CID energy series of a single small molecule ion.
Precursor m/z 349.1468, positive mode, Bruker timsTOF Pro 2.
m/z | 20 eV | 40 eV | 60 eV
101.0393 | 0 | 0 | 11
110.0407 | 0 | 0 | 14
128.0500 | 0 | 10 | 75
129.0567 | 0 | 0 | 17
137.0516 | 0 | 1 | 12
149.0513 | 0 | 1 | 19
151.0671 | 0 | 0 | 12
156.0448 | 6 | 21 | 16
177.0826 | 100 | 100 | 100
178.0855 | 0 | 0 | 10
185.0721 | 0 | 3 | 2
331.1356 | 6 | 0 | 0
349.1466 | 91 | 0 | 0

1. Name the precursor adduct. [M+H]+
2. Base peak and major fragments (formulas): 177.0826 C10H10FN2+, 156.0448 C10H6NO+, 151.0671 C8H8FN2+, 149.0513 C8H6FN2+, 137.0516 C7H6FN2+, 128.0500 C9H6N+
3. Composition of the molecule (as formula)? C20H17FN4O
4. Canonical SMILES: c12cccc(F)c1nc(CCNC(=O)c1ccc3ncccc3c1)n2C
5. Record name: N-[2-(4-fluoro-1-methyl-1H-1,3-benzodiazol-2-yl)ethyl]quinoline-6-carboxamide
